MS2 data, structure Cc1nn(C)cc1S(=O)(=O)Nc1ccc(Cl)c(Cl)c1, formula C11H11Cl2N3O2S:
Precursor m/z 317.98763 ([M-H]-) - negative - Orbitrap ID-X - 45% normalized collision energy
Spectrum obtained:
strong (>30%): 158.96357 95.06063 317.98558
medium (5-30%): 159.97136 158.01430 208.96627 197.97426 182.07105
